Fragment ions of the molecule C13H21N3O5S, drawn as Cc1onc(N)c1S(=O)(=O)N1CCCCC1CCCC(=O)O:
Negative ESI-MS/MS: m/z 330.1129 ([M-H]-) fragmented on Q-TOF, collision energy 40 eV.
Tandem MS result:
#Peak m/z|norm. int. (%)
330.1153|2.4
170.1189|100.0
168.1022|5.1
152.1080|3.9
151.1235|6.9
124.1128|6.4
114.0919|2.7
111.0205|2.8
CCS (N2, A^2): 172.4
